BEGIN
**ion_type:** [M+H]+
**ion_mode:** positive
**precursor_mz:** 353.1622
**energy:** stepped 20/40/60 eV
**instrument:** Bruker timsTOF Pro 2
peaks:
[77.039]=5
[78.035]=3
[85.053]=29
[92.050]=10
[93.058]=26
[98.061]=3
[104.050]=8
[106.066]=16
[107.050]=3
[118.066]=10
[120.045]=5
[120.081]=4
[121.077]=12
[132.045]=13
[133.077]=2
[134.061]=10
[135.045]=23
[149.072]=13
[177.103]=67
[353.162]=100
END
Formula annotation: C19H20N4O3. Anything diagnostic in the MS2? 77.039 = phenyl. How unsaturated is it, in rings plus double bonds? 12. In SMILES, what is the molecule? C1(c2noc(-c3ccc(OC)cc3)n2)CN(Cc2ccccn2)CCO1. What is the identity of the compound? 2-[5-(4-methoxyphenyl)-1,2,4-oxadiazol-3-yl]-4-[(pyridin-2-yl)methyl]morpholine.
